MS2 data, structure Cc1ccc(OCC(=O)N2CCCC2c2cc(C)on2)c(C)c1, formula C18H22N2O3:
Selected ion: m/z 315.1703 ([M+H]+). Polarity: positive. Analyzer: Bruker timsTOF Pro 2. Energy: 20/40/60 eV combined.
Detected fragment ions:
315.1716, 100 C18H23N2O3+ | 151.0875, 95 C8H11N2O+ | 105.0707, 94 C8H9+ | 135.0816, 84 C9H11O+ | 165.1033, 84 C9H13N2O+ | 204.1393, 61 C13H18NO+ | 193.0979, 51 C10H13N2O2+ | 153.1031, 32 C8H13N2O+ | 123.0752, 24 | 79.0551, 22 C6H7+ | 77.0395, 21 C6H5+ | 232.1343, 20 C14H18NO2+ | 103.0553, 18 C8H7+ | 179.0822, 16 C9H11N2O2+ | 152.0826, 16
CCS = 177.2
